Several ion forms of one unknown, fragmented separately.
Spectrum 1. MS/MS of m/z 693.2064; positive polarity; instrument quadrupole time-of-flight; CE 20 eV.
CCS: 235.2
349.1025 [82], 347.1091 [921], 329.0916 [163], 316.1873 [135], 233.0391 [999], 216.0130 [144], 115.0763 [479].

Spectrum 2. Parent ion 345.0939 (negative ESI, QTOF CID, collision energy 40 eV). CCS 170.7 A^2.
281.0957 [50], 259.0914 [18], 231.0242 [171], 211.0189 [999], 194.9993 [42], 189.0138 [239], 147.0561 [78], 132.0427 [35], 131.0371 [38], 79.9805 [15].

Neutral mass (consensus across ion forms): 346.0996 from 693.2064 as [2M+H]+, 346.1012 from 345.0939 as [M-H]-
{"formula": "C14H19FN2O5S", "fragments": "from the [2M+H]+ precursor, 233.0391 C8H10FN2O3S+, 216.0130 C8H7FNO3S+, 115.0763 C6H11O2+", "smiles": "CC(=O)Nc1cc(S(=O)(=O)NC(C)(C)CCC(=O)O)ccc1F"}
